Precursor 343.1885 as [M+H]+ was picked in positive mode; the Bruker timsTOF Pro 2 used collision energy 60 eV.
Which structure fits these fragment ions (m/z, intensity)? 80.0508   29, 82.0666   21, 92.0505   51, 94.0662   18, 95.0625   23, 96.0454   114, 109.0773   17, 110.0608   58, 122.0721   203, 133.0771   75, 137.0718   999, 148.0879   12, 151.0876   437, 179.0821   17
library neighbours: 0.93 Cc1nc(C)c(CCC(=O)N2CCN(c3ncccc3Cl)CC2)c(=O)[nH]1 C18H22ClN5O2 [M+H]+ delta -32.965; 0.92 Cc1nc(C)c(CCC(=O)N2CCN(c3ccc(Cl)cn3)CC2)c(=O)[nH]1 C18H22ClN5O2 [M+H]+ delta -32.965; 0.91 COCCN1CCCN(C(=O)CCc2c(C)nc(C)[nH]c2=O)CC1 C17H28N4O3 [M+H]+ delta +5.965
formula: C17H22N6O2
smiles: c1(=O)[nH]c(C)nc(C)c1CCC(=O)N1CCN(c2ncccn2)CC1
